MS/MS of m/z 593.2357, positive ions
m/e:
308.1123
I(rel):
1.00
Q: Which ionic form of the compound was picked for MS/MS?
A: [2M+Na]+
Q: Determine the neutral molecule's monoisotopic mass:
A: 285.1226
Q: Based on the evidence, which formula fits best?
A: C14H15N5O2
Q: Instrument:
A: Bruker timsTOF Pro 2
Q: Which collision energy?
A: 40 eV
Q: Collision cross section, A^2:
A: 227.3
